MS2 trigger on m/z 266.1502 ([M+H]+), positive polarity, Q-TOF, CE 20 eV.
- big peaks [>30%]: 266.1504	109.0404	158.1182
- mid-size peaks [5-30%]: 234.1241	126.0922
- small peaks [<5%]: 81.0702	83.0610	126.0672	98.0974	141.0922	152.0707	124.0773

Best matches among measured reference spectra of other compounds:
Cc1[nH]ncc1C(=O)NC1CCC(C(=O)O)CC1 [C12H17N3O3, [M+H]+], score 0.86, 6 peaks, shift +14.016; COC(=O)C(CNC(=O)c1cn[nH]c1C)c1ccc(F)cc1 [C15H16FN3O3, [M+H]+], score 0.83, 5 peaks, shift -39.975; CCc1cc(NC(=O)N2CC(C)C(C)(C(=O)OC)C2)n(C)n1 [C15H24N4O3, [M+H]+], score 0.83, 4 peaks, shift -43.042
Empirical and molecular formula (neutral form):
C13H19N3O3
PRECURSOR_FORMULA:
C13H20N3O3+
Calculate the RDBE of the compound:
6
Which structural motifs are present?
ester; amide; methoxy; pyrazole
Please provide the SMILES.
COC(=O)C1CCCCC1NC(=O)c1cn[nH]c1C
Name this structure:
methyl 2-(5-methyl-1H-pyrazole-4-amido)cyclohexane-1-carboxylate
